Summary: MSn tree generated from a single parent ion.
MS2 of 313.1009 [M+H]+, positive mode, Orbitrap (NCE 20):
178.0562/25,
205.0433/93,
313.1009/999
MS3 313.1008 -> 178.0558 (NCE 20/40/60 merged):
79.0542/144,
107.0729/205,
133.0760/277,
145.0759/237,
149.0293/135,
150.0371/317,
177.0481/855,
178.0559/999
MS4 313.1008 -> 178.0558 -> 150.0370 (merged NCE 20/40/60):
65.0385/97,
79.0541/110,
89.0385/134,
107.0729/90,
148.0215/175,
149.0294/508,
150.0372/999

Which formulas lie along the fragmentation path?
C17H17N2O2S+ -(C8H7O2)-> C9H10N2S+ -(CH2N)-> C8H8NS+
Give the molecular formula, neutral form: C17H16N2O2S. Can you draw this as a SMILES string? Cc1cc(C)c2c(N)c(C(=O)OCc3ccccc3)sc2n1.
